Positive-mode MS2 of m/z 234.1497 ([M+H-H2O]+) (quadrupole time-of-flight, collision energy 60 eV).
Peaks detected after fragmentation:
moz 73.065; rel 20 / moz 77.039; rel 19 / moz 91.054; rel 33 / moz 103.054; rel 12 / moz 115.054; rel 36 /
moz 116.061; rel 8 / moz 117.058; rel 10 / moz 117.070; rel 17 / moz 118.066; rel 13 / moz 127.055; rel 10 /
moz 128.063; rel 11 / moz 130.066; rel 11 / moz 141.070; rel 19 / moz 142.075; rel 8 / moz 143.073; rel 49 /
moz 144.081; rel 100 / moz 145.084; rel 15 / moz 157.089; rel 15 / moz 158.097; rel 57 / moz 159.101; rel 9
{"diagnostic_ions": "91.054 = benzyl/tropylium; 77.039 = phenyl", "formula": "C14H21NO3", "groups": "amide; alcohol; methoxy; benzene ring", "smiles": "COC(C)(C)C(=O)Nc1cc(CO)c(C)cc1C"}
